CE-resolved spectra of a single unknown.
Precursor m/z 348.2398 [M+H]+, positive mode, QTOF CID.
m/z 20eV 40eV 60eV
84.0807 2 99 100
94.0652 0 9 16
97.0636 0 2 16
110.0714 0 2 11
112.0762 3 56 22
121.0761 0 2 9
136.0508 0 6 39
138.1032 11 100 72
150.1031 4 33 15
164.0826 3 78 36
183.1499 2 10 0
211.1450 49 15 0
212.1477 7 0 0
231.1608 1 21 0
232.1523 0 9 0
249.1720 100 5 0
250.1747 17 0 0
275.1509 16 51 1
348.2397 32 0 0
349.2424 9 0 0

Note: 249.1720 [C13H21N4O+] is the top peak at low CE, replaced by 84.0807 [C5H10N+] once the energy is high.
Question: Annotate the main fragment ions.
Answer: 275.1509 C14H19N4O2+, 249.1720 C13H21N4O+, 231.1608 C13H19N4+, 211.1450 C11H19N2O2+, 183.1499 C10H19N2O+, 164.0826 C8H10N3O+, 150.1031 C8H12N3+, 138.1032 C7H12N3+
Question: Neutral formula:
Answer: C18H29N5O2
Question: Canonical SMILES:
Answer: Cc1c(C2CC2)n[nH]c1NC(=O)C1CCCN(C(=O)NCC(C)C)C1
